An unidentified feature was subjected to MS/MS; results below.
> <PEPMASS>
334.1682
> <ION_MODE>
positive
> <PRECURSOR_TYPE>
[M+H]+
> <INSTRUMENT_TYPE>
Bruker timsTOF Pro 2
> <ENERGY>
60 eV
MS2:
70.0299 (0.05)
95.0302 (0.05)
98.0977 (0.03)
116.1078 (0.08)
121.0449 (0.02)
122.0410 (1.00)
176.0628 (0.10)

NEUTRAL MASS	333.1601
PRECURSOR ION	C16H21FN5O2+
FRAGMENTS	176.0628 C9H7FN3+, 116.1078 C6H14NO+, 95.0302 C6H4F+
FORMULA	C16H20FN5O2
RDBE	9
GROUPS	urea, benzene ring, morpholine, aryl fluoride
SMILES	CC1(C)CN(C(=O)NCc2nc(-c3ccc(F)cc3)n[nH]2)CCO1
